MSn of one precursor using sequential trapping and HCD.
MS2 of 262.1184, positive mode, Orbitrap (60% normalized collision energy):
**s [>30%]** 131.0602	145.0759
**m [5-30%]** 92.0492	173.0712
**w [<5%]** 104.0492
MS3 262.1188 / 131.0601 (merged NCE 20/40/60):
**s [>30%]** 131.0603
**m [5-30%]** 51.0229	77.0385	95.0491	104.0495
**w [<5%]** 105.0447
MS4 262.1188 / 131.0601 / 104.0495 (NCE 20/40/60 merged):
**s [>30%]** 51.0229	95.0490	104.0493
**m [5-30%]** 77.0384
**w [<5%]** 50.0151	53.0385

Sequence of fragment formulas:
C13H16N3O3+, minus C5H9NO3 gives C8H7N2+, minus CHN gives C7H6N+
Q: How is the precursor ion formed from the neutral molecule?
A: [M+H]+
Q: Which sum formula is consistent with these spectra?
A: C13H15N3O3
Q: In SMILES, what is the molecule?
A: CC(NC(=O)CCc1nc2ccccc2[nH]1)C(=O)O
